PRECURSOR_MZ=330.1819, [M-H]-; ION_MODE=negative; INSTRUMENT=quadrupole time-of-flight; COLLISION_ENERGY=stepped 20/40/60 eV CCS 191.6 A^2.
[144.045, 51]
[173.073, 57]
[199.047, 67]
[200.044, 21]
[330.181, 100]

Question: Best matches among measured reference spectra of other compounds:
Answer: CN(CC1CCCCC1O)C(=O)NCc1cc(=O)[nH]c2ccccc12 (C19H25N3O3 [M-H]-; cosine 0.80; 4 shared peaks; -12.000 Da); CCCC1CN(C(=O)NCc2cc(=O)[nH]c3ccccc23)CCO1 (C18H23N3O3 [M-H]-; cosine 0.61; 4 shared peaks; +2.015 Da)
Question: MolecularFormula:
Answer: C18H25N3O3
Question: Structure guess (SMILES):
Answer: c1(=O)cc(CNC(=O)N(CC(C)(C)O)C(C)C)c2ccccc2[nH]1
